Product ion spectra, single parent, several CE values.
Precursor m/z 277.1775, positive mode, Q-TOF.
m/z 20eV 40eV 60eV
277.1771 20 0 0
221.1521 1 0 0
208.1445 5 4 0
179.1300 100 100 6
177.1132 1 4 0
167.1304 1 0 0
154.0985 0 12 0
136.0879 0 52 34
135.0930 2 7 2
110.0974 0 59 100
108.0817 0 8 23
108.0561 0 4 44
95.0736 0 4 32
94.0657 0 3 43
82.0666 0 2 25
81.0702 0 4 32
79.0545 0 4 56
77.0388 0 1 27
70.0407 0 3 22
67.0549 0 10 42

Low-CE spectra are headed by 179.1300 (C9H15N4+); high-CE spectra are headed by 110.0974 (C7H12N+).
Question: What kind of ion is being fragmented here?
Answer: [M+H]+
Question: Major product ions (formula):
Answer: 179.1300 C9H15N4+, 154.0985 C7H12N3O+, 136.0879 C7H10N3+, 110.0974 C7H12N+, 108.0817 C7H10N+, 108.0561 C5H6N3+, 95.0736 C6H9N+, 94.0657 C6H8N+
Question: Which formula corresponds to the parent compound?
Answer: C13H20N6O
Question: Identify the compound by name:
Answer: 1-[(5-ethyl-1,2,4-oxadiazol-3-yl)methyl]-3-[(1H-1,2,4-triazol-1-yl)methyl]piperidine
Question: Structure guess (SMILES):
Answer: CCc1nc(CN2CCCC(Cn3cncn3)C2)no1
